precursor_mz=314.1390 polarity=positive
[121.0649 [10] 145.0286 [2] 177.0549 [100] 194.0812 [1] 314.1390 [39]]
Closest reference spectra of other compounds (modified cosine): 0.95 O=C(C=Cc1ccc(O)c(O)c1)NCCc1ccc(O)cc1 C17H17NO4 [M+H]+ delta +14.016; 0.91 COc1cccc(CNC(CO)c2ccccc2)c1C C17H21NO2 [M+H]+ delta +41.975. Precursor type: [M+H]+. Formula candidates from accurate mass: C10H21ClFN5O3 (+0.1 ppm), C18H19NO4 (+1.0 ppm), C11H19N7O2S (-1.2 ppm), C19H15N5 (-3.3 ppm), C8H20FN7O3S (-4.8 ppm); 16 CHNOPSFCl formulas within 5 ppm. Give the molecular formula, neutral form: C18H19NO4. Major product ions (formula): 177.0549 C10H9O3+, 121.0649 C8H9O+. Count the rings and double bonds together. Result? 10. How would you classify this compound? Benzenoids > Phenols > Methoxyphenols. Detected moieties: amide, phenol, methoxy, benzene ring. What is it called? N-trans-Feruloyltyramine. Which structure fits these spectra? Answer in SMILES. COc1cc(C=CC(=O)NCCc2ccc(O)cc2)ccc1O. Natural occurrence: Piper nigrum, Tinospora crispa, Capsicum annuum, Tribulus terrestris and 67 more. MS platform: Orbitrap ID-X. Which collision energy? NCE 20%.
